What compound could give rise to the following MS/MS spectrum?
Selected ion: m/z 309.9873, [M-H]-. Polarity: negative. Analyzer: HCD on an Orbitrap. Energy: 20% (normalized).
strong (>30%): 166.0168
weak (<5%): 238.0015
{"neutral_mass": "310.9945", "precursor_ion": "C11H5ClN3O6-", "formula": "C11H6ClN3O6", "rdbe": "10", "groups": "carboxylic acid, amide, nitrile, benzene ring, aryl chloride", "smiles": "N#Cc1cc(NC(=O)C(=O)O)c(Cl)c(NC(=O)C(=O)O)c1", "name": "Lodoxamide"}
